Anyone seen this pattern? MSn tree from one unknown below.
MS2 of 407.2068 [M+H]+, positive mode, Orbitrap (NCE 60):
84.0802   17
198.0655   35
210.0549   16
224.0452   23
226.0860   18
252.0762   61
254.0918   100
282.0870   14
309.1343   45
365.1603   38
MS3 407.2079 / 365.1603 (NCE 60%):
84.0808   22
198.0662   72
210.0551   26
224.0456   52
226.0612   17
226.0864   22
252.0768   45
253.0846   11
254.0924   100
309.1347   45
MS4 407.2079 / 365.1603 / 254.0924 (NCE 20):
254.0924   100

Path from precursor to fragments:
C23H27N4O3+, minus C3H6 gives C20H21N4O3+, minus C6H9NO gives C14H12N3O2+
{"formula": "C23H26N4O3", "smiles": "CC1CCN(C(=O)c2cc(-c3ccc4c(c3)OCCO4)nc3c2cnn3C(C)C)C1"}
